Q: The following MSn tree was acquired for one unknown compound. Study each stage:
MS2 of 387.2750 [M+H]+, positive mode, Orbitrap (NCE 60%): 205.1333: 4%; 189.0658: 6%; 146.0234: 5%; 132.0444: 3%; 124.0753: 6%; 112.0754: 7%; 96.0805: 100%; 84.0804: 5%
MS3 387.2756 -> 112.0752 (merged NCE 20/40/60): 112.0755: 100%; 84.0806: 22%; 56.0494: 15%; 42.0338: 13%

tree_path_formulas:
C22H35N4O2+ -(C16H25N3O)-> C6H10NO+
1. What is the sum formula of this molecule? C22H34N4O2
2. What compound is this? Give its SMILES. CCN(CC)C(=O)c1cccc(NC(=O)CN2CCCC(N3CCCC3)C2)c1
